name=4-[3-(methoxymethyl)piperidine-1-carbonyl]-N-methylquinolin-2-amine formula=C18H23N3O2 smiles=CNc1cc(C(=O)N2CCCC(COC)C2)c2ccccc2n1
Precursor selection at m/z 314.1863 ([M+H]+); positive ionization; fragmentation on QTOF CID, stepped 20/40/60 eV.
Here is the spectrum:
* (128.050,160)
* (130.066,178)
* (157.077,219)
* (158.083,113)
* (159.092,313)
* (185.072,159)
* (314.187,999)
Collision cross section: 177.7
